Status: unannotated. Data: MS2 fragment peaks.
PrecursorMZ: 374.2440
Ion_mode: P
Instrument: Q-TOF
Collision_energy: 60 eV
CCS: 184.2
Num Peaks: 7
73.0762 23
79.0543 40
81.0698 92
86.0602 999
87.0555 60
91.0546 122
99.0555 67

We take [M+H]+, so the intact neutral weighs 374.2440 - 1.0073 = 373.2367 Da.
Elemental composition C21H31N3O3 (+0.5 ppm, RDBE 8), picked from 28 formulas within 10 ppm.
Breaking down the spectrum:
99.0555 C4H7N2O+, loss of C17H25NO2
91.0546 C7H7+, loss of C14H25N3O3; benzyl/tropylium
87.0555 C3H7N2O+, loss of C18H25NO2
86.0602 C4H8NO+, loss of C17H24N2O2
81.0698 C6H9+, loss of C15H23N3O3
Substructures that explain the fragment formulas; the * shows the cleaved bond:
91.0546 *Cc1ccccc1
Structure: CC(=O)N1CCN(C(=O)NCCCc2ccccc2)CCC12CCOCC2 (C21H31N3O3).
